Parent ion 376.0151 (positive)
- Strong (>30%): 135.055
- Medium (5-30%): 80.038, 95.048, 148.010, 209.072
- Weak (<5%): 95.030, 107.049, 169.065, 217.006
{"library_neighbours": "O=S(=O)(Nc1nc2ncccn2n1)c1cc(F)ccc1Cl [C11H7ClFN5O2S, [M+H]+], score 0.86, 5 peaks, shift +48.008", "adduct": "[M+H]+", "neutral_mass": "375.0072", "candidate_formulas": "C13H13NO8S2 (-1.2 ppm), C12H8F3N5O2S2 (+1.8 ppm), C16H4F3N3O5 (-6.6 ppm); 158 CHNOPSFCl formulas within 10 ppm", "formula": "C12H8F3N5O2S2", "smiles": "O=S(=O)(Nc1nc2ncccn2n1)c1ccc(SC(F)(F)F)cc1", "instrument": "Bruker timsTOF Pro 2", "collision_energy": "60 eV", "ccs": "179.8"}
